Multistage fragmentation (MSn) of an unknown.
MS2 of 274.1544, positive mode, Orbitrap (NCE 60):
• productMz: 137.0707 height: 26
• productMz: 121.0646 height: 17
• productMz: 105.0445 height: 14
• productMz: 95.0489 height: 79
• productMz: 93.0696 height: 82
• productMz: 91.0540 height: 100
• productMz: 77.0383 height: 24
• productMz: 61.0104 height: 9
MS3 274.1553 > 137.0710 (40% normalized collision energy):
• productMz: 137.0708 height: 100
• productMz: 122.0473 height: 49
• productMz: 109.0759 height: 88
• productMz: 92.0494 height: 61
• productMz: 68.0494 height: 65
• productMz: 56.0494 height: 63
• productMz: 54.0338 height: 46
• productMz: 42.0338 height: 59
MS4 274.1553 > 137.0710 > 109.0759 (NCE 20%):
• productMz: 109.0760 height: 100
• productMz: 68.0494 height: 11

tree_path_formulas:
C15H20N3O2+ -(C8H11NO)-> C7H9N2O+ -(CO)-> C6H9N2+
{"adduct": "[M+H]+", "formula": "C15H19N3O2", "smiles": "CCc1nn(C)cc1C(=O)NCc1ccc(CO)cc1"}
